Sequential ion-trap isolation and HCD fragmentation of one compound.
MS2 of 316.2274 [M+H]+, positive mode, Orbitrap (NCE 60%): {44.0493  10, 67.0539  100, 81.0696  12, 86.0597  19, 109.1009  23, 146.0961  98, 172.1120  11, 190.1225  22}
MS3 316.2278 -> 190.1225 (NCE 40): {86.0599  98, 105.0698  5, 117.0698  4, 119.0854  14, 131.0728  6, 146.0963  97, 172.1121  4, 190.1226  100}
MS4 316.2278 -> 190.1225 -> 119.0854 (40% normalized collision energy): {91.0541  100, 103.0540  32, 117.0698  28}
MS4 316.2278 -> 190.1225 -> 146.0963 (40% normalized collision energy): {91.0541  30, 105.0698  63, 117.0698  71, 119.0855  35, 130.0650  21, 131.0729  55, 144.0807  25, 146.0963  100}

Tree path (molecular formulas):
C20H30NO2+ -(C8H14O)-> C12H16NO+ -(C3H5NO)-> C9H11+
C20H30NO2+ -(C8H14O)-> C12H16NO+ -(C2H4O)-> C10H12N+
Formula	C20H29NO2
Smiles	OC(COCC1CC2CCC1C2)CN1CCc2ccccc2C1
